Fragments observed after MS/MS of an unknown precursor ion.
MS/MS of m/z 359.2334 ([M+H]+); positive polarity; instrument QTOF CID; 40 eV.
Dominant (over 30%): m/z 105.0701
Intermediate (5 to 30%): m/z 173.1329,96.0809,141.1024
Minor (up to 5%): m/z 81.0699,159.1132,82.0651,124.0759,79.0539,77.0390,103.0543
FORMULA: C21H30N2O3
GROUPS: amide, alcohol, benzene ring, piperidine
SMILES: Cc1ccccc1C1(C(=O)N2CCCC(O)(CC(N)=O)C2)CCCCC1
NAME: 2-{3-hydroxy-1-[1-(2-methylphenyl)cyclohexanecarbonyl]piperidin-3-yl}acetamide
